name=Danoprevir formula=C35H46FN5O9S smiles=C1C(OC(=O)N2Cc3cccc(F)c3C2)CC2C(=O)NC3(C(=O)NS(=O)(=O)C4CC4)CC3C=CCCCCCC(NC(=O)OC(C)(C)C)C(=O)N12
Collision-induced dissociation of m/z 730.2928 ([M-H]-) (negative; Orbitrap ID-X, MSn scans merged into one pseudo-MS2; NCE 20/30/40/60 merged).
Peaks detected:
- HIGH, over 30%: 61.9704 63.9622 78.9732 79.9809 120.0122
- MID, 5 to 30%: 134.0409 180.0462 730.2907
- LOW, up to 5%: 114.0348 310.1549
